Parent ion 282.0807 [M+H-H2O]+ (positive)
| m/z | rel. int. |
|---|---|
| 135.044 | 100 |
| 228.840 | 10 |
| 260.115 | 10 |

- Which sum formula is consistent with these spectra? C13H17NO5S
- Note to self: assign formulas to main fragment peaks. 135.044 C8H7O2+
- Sum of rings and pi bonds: 6
- Structure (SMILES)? CC1(O)CCN(S(=O)(=O)c2ccc3c(c2)OCCO3)C1
- Instrument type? Bruker timsTOF Pro 2
- Energy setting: 40 eV
- Collision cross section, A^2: 160.2
